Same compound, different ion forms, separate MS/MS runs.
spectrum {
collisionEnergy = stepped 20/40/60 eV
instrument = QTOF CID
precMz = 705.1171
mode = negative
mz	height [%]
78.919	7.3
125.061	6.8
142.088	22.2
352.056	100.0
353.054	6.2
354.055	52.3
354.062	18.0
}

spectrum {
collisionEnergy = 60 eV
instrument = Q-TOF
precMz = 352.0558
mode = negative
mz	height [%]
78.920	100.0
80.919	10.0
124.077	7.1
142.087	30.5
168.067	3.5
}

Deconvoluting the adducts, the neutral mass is 353.0622 from 705.1171 as [2M-H]-; 353.0631 from 352.0558 as [M-H]-.
- Identify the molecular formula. C16H20BrNO3
- For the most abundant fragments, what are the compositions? from the [M-H]- precursor, 168.067 C8H10NO3-; 142.087 C7H12NO2-; 124.077 C7H10NO-; 78.920 Br-
- Please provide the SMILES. Cc1ccc(CC(=O)NC2CCC(C(=O)O)CC2)cc1Br
